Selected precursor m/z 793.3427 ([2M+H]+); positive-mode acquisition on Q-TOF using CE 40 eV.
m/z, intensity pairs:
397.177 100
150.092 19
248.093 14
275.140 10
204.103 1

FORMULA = C22H24N2O5
FRAGMENTS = 397.177 C22H25N2O5+, 275.140 C15H19N2O3+, 248.093 C13H14NO4+, 150.092 C9H12NO+
SMILES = COc1ccc(C)cc1N1CC(C(=O)N2CCOc3cc(O)ccc3C2)CC1=O
